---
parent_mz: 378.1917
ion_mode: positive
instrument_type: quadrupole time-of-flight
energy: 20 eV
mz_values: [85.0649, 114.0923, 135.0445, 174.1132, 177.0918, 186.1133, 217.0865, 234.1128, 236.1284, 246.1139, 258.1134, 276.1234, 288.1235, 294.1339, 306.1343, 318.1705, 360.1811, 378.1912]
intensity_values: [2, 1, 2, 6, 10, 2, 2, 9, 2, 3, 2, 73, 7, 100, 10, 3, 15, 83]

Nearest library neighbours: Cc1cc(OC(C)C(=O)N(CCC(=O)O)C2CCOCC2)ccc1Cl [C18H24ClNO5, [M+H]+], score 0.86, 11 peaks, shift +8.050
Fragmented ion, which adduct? [M+H]+
Neutral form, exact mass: 377.1838
Q: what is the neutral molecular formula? C20H27NO6
State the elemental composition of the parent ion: C20H28NO6+
Peak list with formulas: 360.1811 C20H26NO5+, 306.1343 C16H20NO5+, 294.1339 C15H20NO5+, 276.1234 C15H18NO4+, 177.0918 C11H13O2+
Hydrogen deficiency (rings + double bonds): 8
Structure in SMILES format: O=C(O)CCN(C(=O)COc1cccc2c1OC(C)(C)C2)C1CCOCC1
